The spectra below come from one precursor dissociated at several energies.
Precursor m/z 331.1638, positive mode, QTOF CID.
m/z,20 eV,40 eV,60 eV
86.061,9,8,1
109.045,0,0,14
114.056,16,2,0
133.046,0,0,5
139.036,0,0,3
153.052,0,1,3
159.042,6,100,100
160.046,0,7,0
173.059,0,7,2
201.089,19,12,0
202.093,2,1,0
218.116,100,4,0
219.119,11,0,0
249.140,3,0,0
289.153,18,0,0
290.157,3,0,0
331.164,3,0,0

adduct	[M+H]+
fragments	289.153 C14H20F3N2O+; 218.116 C11H15F3N+; 201.089 C11H12F3+; 114.056 C5H8NO2+
formula	C16H21F3N2O2
smiles	CC(=O)NC(C)C(=O)NCC(C)(C)c1cccc(C(F)(F)F)c1
